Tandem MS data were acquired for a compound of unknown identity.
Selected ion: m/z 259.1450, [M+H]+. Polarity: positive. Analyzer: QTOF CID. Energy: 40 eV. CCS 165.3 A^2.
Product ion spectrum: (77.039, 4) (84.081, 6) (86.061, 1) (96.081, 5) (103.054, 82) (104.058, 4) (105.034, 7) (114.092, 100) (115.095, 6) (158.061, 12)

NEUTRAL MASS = 258.1368
PRECURSOR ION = C15H19N2O2+
FRAGMENTS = 158.061 C10H8NO+, 114.092 C6H12NO+, 96.081 C6H10N+, 84.081 C5H10N+, 77.039 C6H5+
DIAGNOSTIC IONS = 84.081 = tetrahydropyridinium (piperidine type); 77.039 = phenyl
FORMULA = C15H18N2O2
RDBE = 8
GROUPS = alcohol; tertiary amine; benzene ring; piperidine
SMILES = OC1CCCN(Cc2ncc(-c3ccccc3)o2)C1
